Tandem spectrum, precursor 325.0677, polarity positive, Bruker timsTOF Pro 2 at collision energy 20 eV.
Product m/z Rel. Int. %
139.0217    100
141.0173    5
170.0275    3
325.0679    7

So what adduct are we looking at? [M+H]+
Formulas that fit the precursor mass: C14H16N2O3S2 (+0.6 ppm), C16H17ClO3S (+5.3 ppm), C9H14FN4O6P (-9.5 ppm); 95 CHNOPSFCl formulas within 10 ppm
Provide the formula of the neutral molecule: C14H16N2O3S2
Present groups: ester; amide; thiophene; thiazole
Best-matching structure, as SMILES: CCOC(=O)c1csc(CNC(=O)c2sccc2CC)n1
Known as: ethyl 2-{[(3-ethylthiophen-2-yl)formamido]methyl}-1,3-thiazole-4-carboxylate
